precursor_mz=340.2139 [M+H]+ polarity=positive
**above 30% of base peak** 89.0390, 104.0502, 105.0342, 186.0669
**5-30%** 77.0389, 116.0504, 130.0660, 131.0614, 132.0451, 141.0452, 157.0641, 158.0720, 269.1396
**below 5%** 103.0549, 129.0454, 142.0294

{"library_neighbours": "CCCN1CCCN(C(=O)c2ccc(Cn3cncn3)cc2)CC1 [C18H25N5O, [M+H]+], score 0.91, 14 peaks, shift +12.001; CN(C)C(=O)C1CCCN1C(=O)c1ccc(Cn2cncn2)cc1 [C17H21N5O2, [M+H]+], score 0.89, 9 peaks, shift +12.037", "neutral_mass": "339.2059", "formula": "C19H25N5O", "diagnostic_ions": "105.0342 = benzoyl; 77.0389 = phenyl", "groups": "amide; tertiary amine; benzene ring; pyrrolidine", "smiles": "O=C(c1ccc(Cn2cncn2)cc1)N1CCCC1CN1CCCC1", "name": "1-[(4-{2-[(pyrrolidin-1-yl)methyl]pyrrolidine-1-carbonyl}phenyl)methyl]-1H-1,2,4-triazole", "instrument": "Bruker timsTOF Pro 2", "collision_energy": "60 eV", "ccs": "191.3"}
